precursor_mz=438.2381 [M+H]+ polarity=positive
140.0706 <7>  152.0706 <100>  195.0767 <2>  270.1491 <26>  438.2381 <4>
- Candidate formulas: C13H31F4N9OS (0.0 ppm), C25H31N3O4 (-1.4 ppm), C25H37ClFNS (-2.5 ppm), C20H34F3N3O2S (-3.6 ppm); 45 CHNOPSFCl formulas within 5 ppm
- What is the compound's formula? C25H31N3O4
- Give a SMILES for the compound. COc1cc(C)[nH]c(=O)c1CNC(=O)c1c(C)n(C(C)C2CCOCC2)c2ccccc12
- Instrument: Orbitrap ID-X
- Which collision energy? NCE 20
